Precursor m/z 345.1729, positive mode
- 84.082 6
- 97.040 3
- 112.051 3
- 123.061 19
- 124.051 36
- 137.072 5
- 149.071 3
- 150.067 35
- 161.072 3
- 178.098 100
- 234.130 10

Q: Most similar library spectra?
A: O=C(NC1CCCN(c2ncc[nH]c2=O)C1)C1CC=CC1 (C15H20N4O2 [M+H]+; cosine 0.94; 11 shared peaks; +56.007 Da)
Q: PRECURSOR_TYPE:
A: [M+H]+
Q: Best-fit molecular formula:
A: C18H21FN4O2
Q: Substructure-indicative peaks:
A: 84.082 = tetrahydropyridinium (piperidine type)
Q: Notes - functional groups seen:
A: amide; benzene ring; piperidine; aryl fluoride
Q: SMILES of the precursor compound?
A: Cc1ccc(F)c(CC(=O)NC2CCCN(c3ncc[nH]c3=O)C2)c1
Q: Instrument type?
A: Bruker timsTOF Pro 2
Q: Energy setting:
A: 40 eV
Q: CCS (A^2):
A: 177.2
